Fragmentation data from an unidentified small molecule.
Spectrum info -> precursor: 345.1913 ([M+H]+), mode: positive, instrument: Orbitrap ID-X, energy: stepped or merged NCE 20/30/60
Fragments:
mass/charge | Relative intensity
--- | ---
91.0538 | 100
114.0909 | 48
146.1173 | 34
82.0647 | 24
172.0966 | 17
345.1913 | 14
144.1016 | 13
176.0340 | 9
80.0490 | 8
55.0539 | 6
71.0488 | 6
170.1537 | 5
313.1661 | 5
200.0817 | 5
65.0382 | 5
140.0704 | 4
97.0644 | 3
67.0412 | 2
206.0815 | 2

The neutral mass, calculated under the [M+H]+ assumption, is 345.1913 - 1.0073 = 344.1840 Da.
Considering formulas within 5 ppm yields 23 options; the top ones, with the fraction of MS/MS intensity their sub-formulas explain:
C13H25ClN8O +0.1 ppm, 76%
C12H25N8O2P +0.6 ppm, 98%
C11H21FN10O2 +2.1 ppm, 87%
C18H24N4O3 -2.4 ppm, 100%
C11H24N10OS -4.4 ppm, 76%
C18H24N4O3 explains the most fragment signal, so it is taken as the formula (-2.4 ppm, 9 rings plus double bonds).
Interpreting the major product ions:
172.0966 C8H14NO3+, loss of C10H11N3
146.1173 C7H16NO2+, loss of C11H9N3O
144.1016 C7H14NO2+, loss of C11H11N3O
114.0909 C6H12NO+, loss of C12H13N3O2
91.0538 C7H7+, loss of C11H18N4O3; benzyl/tropylium
82.0647 C5H8N+, loss of C13H17N3O3
80.0490 C5H6N+, loss of C13H19N3O3
Substructures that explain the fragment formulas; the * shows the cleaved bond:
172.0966 *C(=O)N1CC(OC)CC1COC
146.1173 *N1CC(OC)CC1COC
144.1016 *N1CC(OC)CC1COC
91.0538 *Cc1ccccc1
The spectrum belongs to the C18H24N4O3 compound COCC1CC(OC)CN1C(=O)Nc1cnn(Cc2ccccc2)c1.
